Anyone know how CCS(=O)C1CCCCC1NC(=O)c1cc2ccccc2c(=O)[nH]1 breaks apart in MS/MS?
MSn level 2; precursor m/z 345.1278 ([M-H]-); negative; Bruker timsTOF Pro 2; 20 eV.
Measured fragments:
# dominant (>30%)
267.114 [C16H15N2O2-]
# intermediate (5-30%)
144.045 [C9H6NO-]; 265.100; 299.086 [C16H15N2O2S-]; 316.089 [C16H16N2O3S-]; 317.097 [C16H17N2O3S-]; 345.129 [C18H21N2O3S-]
# minor (<5%)
187.051 [C10H7N2O2-]; 281.075
Ion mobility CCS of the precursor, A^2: 184.6
